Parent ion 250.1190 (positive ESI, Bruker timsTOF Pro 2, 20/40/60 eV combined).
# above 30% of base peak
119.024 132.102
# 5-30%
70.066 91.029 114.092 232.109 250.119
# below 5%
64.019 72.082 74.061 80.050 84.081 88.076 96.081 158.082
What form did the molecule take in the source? [M+H]+
Which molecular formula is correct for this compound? C12H15N3O3
Candidate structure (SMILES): c1c(C#N)c[nH]c1C(=O)N1CC(C)OC(CO)C1
